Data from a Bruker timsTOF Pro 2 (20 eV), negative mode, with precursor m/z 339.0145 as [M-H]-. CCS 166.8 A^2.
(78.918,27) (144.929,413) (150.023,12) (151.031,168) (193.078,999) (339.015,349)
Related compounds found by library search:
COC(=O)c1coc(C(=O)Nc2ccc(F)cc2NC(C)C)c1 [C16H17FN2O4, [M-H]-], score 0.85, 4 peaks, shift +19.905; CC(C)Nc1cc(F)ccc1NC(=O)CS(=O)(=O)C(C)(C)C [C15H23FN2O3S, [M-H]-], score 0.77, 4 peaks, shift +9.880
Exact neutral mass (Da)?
340.0223
Identify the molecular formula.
C14H14BrFN2O2
Interpreted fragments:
193.078 C10H10FN2O-, 144.929 C4H2BrO-
Which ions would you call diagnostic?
78.918 = bromide
Report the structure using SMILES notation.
CC(C)Nc1cc(F)ccc1NC(=O)c1occc1Br
